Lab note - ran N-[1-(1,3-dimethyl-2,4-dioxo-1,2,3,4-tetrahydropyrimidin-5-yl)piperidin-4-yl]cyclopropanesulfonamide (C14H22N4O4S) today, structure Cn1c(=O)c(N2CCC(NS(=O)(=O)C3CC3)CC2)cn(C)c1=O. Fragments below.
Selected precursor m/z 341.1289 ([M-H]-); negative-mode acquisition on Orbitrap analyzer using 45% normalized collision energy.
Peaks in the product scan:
MID-SIZE PEAKS [5–30 %] at m/z 56.050 [C3H6N-]	63.962 [O2S-]	64.970 [HO2S-]	68.050 [C4H6N-]	79.981 [H2NO2S-]	82.030	87.056	97.041 [C4H5N2O-]	99.056 [C4H7N2O-]	139.051 [C6H7N2O2-]	172.044 [C7H10NO2S-]	182.094 [C8H12N3O2-].
BIG PEAKS [> 30 %] at m/z 94.030	105.001 [C3H5O2S-]	120.012 [C3H6NO2S-]	125.072	146.028 [C5H8NO2S-]	180.114 [C9H14N3O-]	237.136 [C11H17N4O2-]	341.130 [C14H21N4O4S-].
